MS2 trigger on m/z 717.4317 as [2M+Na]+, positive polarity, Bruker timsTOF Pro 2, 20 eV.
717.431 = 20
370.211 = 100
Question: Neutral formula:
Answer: C19H29N3O3
